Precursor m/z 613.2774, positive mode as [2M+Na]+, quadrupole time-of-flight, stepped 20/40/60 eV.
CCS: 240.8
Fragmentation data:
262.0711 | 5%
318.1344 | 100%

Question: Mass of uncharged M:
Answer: 295.1433
Question: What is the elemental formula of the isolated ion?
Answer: C32H34N10NaO2+
Question: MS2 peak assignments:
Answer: 262.0711 C12H9N5NaO+
Question: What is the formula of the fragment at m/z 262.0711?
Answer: C12H9N5NaO+
Question: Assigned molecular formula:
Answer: C16H17N5O
Question: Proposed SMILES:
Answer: N#Cc1ccc2c(c1)N(C(=O)c1cn(C(C)(C)C)nn1)CC2
